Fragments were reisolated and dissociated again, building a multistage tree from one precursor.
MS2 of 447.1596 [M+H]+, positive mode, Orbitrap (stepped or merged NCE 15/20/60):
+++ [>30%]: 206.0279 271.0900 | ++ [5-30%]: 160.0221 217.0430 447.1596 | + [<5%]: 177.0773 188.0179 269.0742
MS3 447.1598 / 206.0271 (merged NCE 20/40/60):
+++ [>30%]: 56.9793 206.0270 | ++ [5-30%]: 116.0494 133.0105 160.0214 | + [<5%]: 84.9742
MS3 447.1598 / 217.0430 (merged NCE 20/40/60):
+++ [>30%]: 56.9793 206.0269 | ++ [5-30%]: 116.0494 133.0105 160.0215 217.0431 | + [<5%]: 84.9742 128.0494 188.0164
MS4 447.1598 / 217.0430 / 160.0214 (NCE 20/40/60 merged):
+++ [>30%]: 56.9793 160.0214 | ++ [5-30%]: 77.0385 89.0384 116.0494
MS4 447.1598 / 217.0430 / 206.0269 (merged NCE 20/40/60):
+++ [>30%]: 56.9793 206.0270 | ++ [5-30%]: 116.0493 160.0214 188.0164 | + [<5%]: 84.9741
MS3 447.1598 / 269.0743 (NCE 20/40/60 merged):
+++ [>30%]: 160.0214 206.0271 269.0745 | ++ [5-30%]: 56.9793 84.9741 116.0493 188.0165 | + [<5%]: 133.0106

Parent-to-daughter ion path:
C23H23N6O2S+, minus C12H14N4O gives C11H9N2OS+, minus C2H3NO gives C9H6NS+
C23H23N6O2S+, minus C8H10N4O gives C15H13N2OS+
Which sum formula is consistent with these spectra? C23H22N6O2S
Propose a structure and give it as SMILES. Cn1cc(-c2cnc(OC3CCN(C(=O)c4nc(-c5ccccc5)cs4)CC3)nc2)cn1
